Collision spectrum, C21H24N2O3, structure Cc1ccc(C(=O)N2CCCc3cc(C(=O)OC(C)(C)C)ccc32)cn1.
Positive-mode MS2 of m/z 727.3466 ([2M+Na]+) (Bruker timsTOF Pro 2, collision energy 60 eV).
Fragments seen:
[89.061, 64] <C4H9O2+>
[160.079, 36]
[178.083, 64]
[319.108, 1000] <C19H15N2O3+>
CCS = 278.0
